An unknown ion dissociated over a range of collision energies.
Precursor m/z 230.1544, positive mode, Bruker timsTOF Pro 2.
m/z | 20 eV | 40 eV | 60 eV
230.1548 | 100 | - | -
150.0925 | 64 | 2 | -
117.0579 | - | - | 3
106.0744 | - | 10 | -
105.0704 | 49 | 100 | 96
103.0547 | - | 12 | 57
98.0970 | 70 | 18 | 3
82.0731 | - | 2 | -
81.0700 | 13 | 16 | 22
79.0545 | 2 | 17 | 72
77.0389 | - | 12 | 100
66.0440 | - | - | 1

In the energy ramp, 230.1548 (C15H20NO+) starts as the base peak and 77.0389 (C6H5+) ends as it.
adduct: [M+H-CH3OH]+
fragments: 150.0925 C9H12NO+; 105.0704 C8H9+; 103.0547 C8H7+; 98.0970 C6H12N+; 81.0700 C6H9+; 79.0545 C6H7+; 77.0389 C6H5+
formula: C16H23NO2
smiles: N(C(=O)C(C)c1ccccc1)C1CCCCC1OC
